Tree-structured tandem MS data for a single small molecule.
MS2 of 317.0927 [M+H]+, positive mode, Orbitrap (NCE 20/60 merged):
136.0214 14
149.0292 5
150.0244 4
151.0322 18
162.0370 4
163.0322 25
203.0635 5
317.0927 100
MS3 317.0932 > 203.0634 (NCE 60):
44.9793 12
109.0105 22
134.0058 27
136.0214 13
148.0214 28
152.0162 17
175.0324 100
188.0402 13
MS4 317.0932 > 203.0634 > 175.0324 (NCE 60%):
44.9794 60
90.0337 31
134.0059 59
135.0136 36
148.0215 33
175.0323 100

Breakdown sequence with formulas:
C14H16F3N2OS+ -(C3H5F3O)-> C11H11N2S+ -(C2H4)-> C9H7N2S+
1. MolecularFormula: C14H15F3N2OS
2. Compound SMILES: s1c(N2CCC(C(O)C(F)(F)F)CC2)nc2ccccc12
